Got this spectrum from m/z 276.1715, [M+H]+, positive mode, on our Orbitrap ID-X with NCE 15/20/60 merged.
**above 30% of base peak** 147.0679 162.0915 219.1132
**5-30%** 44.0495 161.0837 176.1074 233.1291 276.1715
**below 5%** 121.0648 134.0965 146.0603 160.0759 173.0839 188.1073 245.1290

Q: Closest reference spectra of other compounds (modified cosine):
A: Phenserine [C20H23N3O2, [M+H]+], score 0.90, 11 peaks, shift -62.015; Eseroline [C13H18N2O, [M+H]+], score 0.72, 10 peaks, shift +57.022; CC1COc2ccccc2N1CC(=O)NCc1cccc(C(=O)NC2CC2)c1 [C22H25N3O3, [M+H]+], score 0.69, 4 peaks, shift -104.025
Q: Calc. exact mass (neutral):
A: 275.1634
Q: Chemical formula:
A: C15H21N3O2
Q: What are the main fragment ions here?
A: 233.1291 C13H17N2O2+, 219.1132 C12H15N2O2+, 162.0915 C10H12NO+, 161.0837 C10H11NO+, 147.0679 C9H9NO+
Q: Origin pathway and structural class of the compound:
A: Alkaloids > Tryptophan alkaloids
Q: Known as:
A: physostigmine
Q: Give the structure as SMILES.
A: CNC(=O)Oc1ccc2c(c1)C1(C)CCN(C)C1N2C
